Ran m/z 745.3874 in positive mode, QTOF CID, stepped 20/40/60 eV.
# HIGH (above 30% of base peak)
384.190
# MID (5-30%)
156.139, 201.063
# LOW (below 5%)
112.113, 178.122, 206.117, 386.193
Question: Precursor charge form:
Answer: [2M+Na]+
Question: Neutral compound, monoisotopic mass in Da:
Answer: 361.2002
Question: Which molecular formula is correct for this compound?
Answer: C19H27N3O4
Question: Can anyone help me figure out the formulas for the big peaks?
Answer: 384.190 C19H27N3NaO4+, 201.063 C9H10N2NaO2+, 156.139 C9H18NO+
Question: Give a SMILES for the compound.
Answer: c1(-c2ccc(OC)cc2OC)noc(CN2CCCCCC2CCO)n1
